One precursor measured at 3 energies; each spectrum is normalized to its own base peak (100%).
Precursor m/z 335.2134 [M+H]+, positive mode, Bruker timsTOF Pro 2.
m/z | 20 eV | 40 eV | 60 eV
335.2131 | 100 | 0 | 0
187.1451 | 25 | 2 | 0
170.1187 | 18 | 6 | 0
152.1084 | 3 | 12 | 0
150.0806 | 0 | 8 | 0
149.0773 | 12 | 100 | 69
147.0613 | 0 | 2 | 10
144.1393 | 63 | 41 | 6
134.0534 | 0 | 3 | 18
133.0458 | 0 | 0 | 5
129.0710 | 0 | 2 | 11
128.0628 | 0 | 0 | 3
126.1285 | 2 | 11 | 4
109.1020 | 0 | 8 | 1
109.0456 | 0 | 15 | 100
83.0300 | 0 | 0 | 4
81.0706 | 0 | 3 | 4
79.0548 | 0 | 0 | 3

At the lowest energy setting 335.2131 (C19H28FN2O2+) is the base peak; at the highest, 109.0456 (C7H6F+) is.
Question: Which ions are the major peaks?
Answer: 187.1451 C9H19N2O2+, 170.1187 C9H16NO2+, 149.0773 C10H10F+, 147.0613 C10H8F+, 144.1393 C8H18NO+, 134.0534 C9H7F+, 126.1285 C8H16N+, 109.0456 C7H6F+
Question: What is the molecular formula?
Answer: C19H27FN2O2
Question: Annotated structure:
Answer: O=C(NC1CCCc2ccc(F)cc21)N1CCCC(CCO)CC1
